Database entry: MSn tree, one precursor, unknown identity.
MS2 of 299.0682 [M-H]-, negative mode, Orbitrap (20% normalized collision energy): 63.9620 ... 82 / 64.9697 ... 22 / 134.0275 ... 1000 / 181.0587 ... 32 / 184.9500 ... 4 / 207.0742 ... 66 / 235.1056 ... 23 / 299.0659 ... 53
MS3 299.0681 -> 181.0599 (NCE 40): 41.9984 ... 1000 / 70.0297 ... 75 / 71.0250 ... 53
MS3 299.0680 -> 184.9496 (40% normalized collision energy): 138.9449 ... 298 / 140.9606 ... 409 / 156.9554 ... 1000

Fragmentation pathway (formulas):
C10H14F3N2O3S- -(C4H6O2S)-> C6H8F3N2O-
Question: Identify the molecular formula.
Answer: C10H15F3N2O3S
Question: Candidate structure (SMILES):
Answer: O=C(NCC1(C(F)(F)F)CC1)N1CCS(=O)(=O)CC1
